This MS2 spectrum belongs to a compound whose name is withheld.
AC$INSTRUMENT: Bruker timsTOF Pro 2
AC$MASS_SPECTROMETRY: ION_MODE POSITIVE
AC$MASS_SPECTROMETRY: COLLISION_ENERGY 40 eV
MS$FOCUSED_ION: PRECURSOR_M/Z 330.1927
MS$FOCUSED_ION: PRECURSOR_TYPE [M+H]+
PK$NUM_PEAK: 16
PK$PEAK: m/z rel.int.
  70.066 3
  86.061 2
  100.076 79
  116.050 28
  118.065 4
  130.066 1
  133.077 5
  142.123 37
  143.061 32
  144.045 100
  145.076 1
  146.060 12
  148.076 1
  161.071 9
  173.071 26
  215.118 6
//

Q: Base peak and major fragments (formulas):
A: 142.123 C8H16NO+; 116.050 C8H6N+; 100.076 C5H10NO+
Q: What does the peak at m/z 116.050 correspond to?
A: C8H6N+
Q: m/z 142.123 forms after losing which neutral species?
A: C9H8N4O
Q: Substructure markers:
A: 100.076 = methylene-morpholinium
Q: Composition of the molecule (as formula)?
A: C17H23N5O2
Q: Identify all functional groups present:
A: amide; tertiary amine; benzene ring; morpholine
Q: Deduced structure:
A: CC(CNC(=O)c1ccccc1-n1ccnn1)CN1CCOCC1
